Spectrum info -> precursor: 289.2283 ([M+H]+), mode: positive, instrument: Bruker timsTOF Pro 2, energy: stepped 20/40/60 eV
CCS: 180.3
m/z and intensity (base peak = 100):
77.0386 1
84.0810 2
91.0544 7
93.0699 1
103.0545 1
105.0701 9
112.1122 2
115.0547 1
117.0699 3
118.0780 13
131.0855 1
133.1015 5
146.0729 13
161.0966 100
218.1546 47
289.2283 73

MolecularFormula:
C18H28N2O
Elucidated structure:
CC(C)(C)c1ccc(C(=O)NCCCN2CCCC2)cc1
Q: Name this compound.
4-tert-butyl-N-[3-(pyrrolidin-1-yl)propyl]benzamide
